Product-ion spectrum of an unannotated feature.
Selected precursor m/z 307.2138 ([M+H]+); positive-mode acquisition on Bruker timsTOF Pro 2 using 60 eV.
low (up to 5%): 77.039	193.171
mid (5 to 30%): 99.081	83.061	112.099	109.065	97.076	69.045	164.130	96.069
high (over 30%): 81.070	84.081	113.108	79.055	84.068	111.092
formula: C16H26N4O2
smiles: CCN1CCN(C(=O)C2(O)CCCCC2)CC1c1ncc[nH]1
